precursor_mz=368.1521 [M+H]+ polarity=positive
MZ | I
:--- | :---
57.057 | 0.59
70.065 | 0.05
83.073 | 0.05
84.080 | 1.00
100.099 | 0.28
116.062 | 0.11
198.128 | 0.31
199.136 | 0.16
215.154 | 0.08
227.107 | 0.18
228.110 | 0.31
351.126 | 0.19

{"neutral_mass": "367.1451", "candidate_formulas": "C13H23ClF5N3O (-0.4 ppm), C21H22ClN3O (-0.9 ppm), C8H21ClF3N9O2 (-2.9 ppm), C14H19ClFN9 (+3.3 ppm); 37 CHNOPSFCl formulas within 5 ppm", "formula": "C21H22ClN3O", "fragments": "351.126 C21H20ClN2O+, 198.128 C14H16N+, 100.099 C5H12N2+, 84.080 C5H10N+, 57.057 C3H7N+", "groups": "primary amine, tertiary amine, nitrile, benzene ring, piperidine, aryl chloride", "smiles": "N#Cc1ccc(OC2c3ccccc3CC2N2CCCC(N)C2)c(Cl)c1", "instrument": "Orbitrap ID-X", "collision_energy": "NCE 30%"}
